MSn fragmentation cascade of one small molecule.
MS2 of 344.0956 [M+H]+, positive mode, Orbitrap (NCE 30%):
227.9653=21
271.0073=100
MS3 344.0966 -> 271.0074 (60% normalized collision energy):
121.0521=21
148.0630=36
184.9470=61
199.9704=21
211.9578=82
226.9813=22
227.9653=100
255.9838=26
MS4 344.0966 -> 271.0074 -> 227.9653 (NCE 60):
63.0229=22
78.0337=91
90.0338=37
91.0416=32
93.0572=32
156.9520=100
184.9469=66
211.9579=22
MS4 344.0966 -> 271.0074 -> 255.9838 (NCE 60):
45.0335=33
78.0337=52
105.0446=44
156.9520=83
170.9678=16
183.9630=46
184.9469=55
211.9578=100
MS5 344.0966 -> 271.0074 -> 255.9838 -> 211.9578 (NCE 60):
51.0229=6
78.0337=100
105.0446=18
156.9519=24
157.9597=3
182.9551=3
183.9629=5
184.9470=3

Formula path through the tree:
C14H23BrN3O2+ -(C4H11N)-> C10H12BrN2O2+ -(C2H5N)-> C8H7BrNO2+
C14H23BrN3O2+ -(C4H11N)-> C10H12BrN2O2+ -(CH3)-> C9H9BrN2O2+ -(C2H4O)-> C7H5BrN2O+
- Formula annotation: C14H22BrN3O2
- Any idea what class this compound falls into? Benzenoids > Phenol ethers > Aminophenyl ethers
- What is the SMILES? Brc1cc(C(=O)NCCN(CC)CC)c(OC)cc1N
- Putative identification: bromopride
